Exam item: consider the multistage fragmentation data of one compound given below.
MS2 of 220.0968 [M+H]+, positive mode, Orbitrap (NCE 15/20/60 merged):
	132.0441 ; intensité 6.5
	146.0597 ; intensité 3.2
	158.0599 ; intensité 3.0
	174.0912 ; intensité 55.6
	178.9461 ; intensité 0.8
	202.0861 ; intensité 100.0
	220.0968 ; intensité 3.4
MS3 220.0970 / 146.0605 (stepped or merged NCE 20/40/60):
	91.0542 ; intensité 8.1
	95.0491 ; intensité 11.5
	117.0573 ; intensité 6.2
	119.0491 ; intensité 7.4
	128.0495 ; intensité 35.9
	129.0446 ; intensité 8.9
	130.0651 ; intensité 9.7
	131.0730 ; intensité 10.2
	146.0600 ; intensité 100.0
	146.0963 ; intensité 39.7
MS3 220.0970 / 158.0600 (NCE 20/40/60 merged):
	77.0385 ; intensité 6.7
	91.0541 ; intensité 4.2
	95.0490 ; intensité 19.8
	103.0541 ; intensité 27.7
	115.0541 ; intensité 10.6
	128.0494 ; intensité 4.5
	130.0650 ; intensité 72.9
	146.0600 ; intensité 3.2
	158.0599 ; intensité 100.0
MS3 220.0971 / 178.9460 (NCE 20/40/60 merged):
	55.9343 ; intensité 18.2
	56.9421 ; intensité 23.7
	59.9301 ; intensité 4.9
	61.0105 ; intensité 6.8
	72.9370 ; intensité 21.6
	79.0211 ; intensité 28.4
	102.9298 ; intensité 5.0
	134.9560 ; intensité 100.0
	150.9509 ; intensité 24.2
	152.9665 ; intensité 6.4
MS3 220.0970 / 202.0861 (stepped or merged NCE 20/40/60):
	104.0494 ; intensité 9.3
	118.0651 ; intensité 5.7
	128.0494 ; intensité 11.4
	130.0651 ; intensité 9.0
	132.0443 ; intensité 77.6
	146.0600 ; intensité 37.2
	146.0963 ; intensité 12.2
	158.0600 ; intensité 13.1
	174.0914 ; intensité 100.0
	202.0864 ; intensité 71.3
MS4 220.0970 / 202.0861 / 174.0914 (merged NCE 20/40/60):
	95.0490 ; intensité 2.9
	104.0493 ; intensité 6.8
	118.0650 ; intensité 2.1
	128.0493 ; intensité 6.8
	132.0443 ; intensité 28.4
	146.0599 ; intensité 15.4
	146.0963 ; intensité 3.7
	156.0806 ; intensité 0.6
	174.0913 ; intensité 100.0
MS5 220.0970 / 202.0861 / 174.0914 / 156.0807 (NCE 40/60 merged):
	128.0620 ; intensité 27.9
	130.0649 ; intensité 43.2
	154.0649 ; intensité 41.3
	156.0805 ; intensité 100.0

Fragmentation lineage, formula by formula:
C12H14NO3+, minus C3H6O2 gives C9H8NO+
C12H14NO3+, minus C2H6O2 gives C10H8NO+
C12H14NO3+, minus H2O gives C12H12NO2+, minus CO gives C11H12NO+, minus H2O gives C11H10N+
{"formula": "C12H13NO3", "smiles": "O=C(O)CCC1Cc2ccccc2NC1=O", "name": "3-(2-oxo-1,2,3,4-tetrahydroquinolin-3-yl)propanoic acid"}
